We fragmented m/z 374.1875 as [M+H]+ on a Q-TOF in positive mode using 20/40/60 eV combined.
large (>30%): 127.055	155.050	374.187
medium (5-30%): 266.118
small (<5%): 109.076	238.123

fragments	266.118 C17H16NO2+, 155.050 C11H7O+, 127.055 C10H7+, 109.076 C6H9N2+
formula	C23H23N3O2
smiles	N(C(=O)C1CCCN(C(=O)c2ccc3ccccc3c2)C1)c1ccc(C)cn1
